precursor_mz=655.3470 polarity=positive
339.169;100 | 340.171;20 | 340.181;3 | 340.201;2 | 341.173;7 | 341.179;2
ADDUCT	[2M+Na]+
FORMULA	C18H24N2O3
INSTRUMENT	Bruker timsTOF Pro 2
COLLISION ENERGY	20 eV
CCS	244.5
